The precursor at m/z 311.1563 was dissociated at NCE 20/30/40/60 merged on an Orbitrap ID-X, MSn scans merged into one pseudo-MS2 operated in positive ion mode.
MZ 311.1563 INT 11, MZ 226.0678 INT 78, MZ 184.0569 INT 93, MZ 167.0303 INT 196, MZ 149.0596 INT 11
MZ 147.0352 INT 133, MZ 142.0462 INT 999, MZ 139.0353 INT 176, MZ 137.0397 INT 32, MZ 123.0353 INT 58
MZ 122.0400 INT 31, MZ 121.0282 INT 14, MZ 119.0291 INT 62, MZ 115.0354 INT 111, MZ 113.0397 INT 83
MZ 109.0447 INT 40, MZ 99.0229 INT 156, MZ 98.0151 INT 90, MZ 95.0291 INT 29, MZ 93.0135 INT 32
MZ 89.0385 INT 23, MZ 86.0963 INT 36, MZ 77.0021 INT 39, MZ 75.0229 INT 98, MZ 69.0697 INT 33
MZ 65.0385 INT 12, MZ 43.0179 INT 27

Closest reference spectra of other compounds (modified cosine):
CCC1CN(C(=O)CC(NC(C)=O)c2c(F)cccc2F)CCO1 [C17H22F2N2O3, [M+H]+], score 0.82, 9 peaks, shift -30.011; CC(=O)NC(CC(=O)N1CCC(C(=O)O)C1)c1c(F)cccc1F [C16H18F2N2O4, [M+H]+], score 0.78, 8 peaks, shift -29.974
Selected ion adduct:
[M+H]+
Possible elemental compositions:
C16H20F2N2O2 (-0.8 ppm), C11H26N4O2S2 (-2.2 ppm), C17H24FO2P (-2.5 ppm); 17 CHNOPSFCl formulas within 5 ppm
Give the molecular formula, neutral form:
C16H20F2N2O2
Calculated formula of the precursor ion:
C16H21F2N2O2+
Major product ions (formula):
226.0678 C11H10F2NO2+, 184.0569 C9H8F2NO+, 167.0303 C9H5F2O+, 142.0462 C7H6F2N+, 139.0353 C8H5F2+, 119.0291 C8H4F+, 115.0354 C6H5F2+, 75.0229 C6H3+
SMILES:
CC(=O)NC(CC(=O)NC1CCCC1)c1c(F)cccc1F
